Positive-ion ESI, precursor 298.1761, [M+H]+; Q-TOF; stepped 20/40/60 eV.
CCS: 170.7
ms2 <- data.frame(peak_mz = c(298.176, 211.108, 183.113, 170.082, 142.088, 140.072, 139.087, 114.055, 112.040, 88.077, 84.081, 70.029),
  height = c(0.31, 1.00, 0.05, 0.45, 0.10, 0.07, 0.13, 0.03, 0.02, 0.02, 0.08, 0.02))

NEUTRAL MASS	297.1689
CANDIDATE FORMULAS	C14H23N3O4 (-0.1 ppm), C17H22F3N (-5.4 ppm), C12H28NO5P (-5.7 ppm), C13H26F2NO2P (+6.4 ppm), C14H23F4NO (-9.3 ppm); 19 CHNOPSFCl formulas within 10 ppm
FORMULA	C14H23N3O4
FRAGMENTS	211.108 C10H15N2O3+, 170.082 C8H12NO3+, 142.088 C7H12NO2+, 139.087 C7H11N2O+, 84.081 C5H10N+
RDBE	5
GROUPS	amide; lactam; morpholine
SMILES	CC1C(=O)NCCCN1C(=O)CCC(=O)N1CCOCC1
NAME	1-[(2S)-2-methyl-3-oxo-1,4-diazepan-1-yl]-4-(morpholin-4-yl)butane-1,4-dione
